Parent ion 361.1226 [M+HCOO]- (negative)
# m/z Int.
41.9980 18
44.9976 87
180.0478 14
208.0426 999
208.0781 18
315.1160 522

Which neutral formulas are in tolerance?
C17H20N2O2S (-0.5 ppm), C9H22ClFN6OS (-1.4 ppm), C12H21ClN6S (+2.2 ppm), C13H23ClF2O4 (-2.8 ppm), C19H21ClO2 (+4.4 ppm); 26 CHNOPSFCl formulas within 5 ppm
Chemical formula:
C17H20N2O2S
Annotated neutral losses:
CH2O2 (formic acid from the adduct) to 315.1160
What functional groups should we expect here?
alcohol; urea; thioether; benzene ring
What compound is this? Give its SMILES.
CSc1ccc(C(O)CNC(=O)Nc2ccccc2C)cc1
Instrument:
Orbitrap ID-X
CE:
NCE 15
